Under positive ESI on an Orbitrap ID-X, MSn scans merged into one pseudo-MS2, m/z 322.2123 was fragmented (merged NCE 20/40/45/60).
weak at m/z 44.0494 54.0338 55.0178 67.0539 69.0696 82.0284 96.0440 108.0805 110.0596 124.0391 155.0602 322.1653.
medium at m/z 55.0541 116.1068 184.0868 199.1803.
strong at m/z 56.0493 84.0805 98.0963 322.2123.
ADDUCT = [M+H]+
FORMULA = C17H27N3O3
FRAGMENTS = 199.1803 C11H23N2O+; 124.0391 C6H6NO2+; 116.1068 C6H14NO+; 98.0963 C6H12N+; 84.0805 C5H10N+; 82.0284 C4H4NO+; 56.0493 C3H6N+; 55.0541 C4H7+
GROUPS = amide; tertiary amine; piperidine; pyrrolidine
SMILES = Cc1cc(CC(=O)N2CCC(OCCN3CCCC3)CC2)on1
